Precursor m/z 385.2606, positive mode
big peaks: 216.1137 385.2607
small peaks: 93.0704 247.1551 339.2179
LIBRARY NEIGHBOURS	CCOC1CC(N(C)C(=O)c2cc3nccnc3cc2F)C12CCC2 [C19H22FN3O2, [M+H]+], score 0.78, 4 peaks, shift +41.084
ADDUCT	[M+H]+
CANDIDATE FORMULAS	C22H32N4O2 (+2.1 ppm), C20H37N2O3P (-2.2 ppm), C17H33ClN8 (+4.3 ppm); 38 CHNOPSFCl formulas within 10 ppm
FORMULA	C22H32N4O2
PRECURSOR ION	C22H33N4O2+
FRAGMENTS	339.2179 C20H27N4O+, 216.1137 C12H14N3O+
SMILES	CCOC1CC(N(C)C(=O)c2cnc3c(c2)c(C(C)(C)C)nn3C)C12CCC2
INSTRUMENT	Bruker timsTOF Pro 2
COLLISION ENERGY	20 eV
CCS	204.0
